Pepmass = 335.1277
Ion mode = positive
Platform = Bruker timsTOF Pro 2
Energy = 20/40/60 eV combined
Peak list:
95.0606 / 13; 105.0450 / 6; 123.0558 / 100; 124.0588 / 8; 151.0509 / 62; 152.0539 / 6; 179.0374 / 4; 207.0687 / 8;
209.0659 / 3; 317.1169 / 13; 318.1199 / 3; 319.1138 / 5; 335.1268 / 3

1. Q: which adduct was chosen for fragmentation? [M+H]+
2. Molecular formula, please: C16H19ClN4O2
3. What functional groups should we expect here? amide; aniline nitrogen; benzene ring; aryl chloride
4. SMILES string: N(C(=O)Cn1nc(C)ccc1=O)c1cc(Cl)ccc1NCCC
